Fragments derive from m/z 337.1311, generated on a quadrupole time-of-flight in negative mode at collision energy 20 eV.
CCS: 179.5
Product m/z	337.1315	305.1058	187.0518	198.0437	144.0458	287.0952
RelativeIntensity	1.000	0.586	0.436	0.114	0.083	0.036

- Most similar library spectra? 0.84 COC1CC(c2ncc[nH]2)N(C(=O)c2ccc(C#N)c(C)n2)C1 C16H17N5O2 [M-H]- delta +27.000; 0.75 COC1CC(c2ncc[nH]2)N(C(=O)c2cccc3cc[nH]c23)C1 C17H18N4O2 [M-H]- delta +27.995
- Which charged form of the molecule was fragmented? [M-H]-
- Molecular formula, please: C18H18N4O3
- Which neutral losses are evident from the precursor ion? CH4O (methanol) to 305.1058
- Double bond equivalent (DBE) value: 12
- What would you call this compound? 2-[(4R)-2-(1H-imidazol-2-yl)-4-methoxypyrrolidine-1-carbonyl]-1,4-dihydroquinolin-4-one
- What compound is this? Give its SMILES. COC1CC(c2ncc[nH]2)N(C(=O)c2cc(=O)c3ccccc3[nH]2)C1
